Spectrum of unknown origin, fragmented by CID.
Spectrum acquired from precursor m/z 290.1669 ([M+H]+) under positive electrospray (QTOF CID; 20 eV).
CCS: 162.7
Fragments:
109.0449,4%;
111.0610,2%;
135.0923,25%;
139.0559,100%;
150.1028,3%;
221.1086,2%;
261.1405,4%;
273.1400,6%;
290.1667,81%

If [M+H]+ is correct, the neutral compound is 290.1669 - 1.0073 = 289.1596 Da.
Accurate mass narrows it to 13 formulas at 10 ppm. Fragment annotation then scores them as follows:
C8H22ClF2N7 +1.0 ppm, 76%
C13H21F2N3O2 -1.9 ppm, 75%
C16H20FN3O +2.0 ppm, 83%
Result: C16H20FN3O explains the most MS/MS signal at +2.0 ppm, RDBE 8.
Main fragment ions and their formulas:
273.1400 C16H18FN2O+, loss of ammonia (H3N)
261.1405 C15H18FN2O+, loss of CH3N
139.0559 C8H8FO+, loss of C8H13N3
109.0449 C7H6F+, loss of C9H15N3O; fluorobenzyl
Fragmentation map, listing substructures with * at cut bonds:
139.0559 *Cc1cc(F)ccc1OC
109.0449 *Cc1cc(F)ccc1*
Answer: 4-{1-[(5-fluoro-2-methoxyphenyl)methyl]pyrrolidin-2-yl}-1-methyl-1H-pyrazole; C16H20FN3O; COc1ccc(F)cc1CN1CCCC1c1cnn(C)c1
Note: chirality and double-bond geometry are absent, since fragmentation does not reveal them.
